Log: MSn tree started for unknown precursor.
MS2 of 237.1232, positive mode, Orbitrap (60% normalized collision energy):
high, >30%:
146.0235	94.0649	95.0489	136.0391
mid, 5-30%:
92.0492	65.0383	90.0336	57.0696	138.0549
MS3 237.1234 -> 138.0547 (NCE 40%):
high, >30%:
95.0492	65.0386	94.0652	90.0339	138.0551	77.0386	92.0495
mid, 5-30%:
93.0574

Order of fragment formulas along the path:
C12H17N2O3+ -(C5H9NO)-> C7H8NO2+
{"adduct": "[M+H]+", "formula": "C12H16N2O3", "smiles": "CC(C)(C)NC(=O)Nc1cccc(C(=O)O)c1"}
